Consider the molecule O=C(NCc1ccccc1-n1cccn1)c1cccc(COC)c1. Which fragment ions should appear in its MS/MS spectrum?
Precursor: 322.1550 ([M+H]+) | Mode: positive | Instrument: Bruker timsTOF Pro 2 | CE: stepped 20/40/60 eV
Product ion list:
      Product m/z RelativeIntensity               Ion
-----------------------------------------------------
           77.039                 6             C6H5+
           89.039                48             C7H5+
           91.054                 9             C7H7+
          103.054                 6             C8H7+
          117.058                11            C8H7N+
          119.049                 6            C8H7O+
          121.065                14            C8H9O+
          130.066                35            C9H8N+
          149.060                58           C9H9O2+
          157.076               100          C10H9N2+
          290.129                12        C18H16N3O+
          322.155                28       C19H20N3O2+
CCS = 179.7
